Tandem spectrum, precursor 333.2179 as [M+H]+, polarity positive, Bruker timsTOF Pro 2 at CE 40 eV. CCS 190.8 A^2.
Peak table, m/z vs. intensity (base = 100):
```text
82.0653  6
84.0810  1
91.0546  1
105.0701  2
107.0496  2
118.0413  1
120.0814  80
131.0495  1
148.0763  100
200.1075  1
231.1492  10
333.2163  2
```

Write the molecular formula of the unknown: C19H28N2O3
Suggested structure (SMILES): CNC(=O)c1ccc(CN2CCC(OCC3CCCO3)CC2)cc1
